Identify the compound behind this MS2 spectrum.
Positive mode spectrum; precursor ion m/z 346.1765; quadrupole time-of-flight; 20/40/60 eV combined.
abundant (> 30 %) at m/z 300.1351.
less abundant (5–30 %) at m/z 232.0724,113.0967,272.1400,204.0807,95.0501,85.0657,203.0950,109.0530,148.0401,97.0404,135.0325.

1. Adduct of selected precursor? [M+H]+
2. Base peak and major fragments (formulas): 300.1351 C16H18N3O3+; 272.1400 C15H18N3O2+; 232.0724 C11H10N3O3+; 113.0967 C7H13O+; 95.0501 C6H7O+
3. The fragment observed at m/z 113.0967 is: C7H13O+
4. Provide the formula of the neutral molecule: C18H23N3O4
5. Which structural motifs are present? amide, benzene ring
6. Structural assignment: CCOC1(C(=O)Nc2ccc(OCc3nc(C)no3)cc2)CCCC1
